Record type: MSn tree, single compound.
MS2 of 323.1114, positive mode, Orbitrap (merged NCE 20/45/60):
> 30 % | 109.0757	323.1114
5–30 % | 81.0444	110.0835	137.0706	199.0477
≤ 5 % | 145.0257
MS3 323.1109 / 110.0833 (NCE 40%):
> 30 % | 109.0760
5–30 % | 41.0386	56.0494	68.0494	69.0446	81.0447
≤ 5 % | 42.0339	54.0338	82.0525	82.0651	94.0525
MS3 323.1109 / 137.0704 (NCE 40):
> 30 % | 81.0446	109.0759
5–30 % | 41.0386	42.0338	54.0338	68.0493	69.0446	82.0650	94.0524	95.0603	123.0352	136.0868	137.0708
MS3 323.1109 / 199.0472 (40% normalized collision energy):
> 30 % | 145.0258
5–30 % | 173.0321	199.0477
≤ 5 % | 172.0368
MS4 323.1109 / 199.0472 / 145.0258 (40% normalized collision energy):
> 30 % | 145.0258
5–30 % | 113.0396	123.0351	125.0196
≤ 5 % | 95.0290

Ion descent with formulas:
C15H14F3N4O+, minus C9H4F3N2O gives C6H10N2+
C15H14F3N4O+, minus C6H8N2O gives C9H6F3N2+, minus C2H2N2 gives C7H4F3+
1. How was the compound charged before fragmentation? [M+H]+
2. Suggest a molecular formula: C15H13F3N4O
3. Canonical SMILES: C(C)c1nccn1Cc1nc(-c2cccc(C(F)(F)F)c2)no1
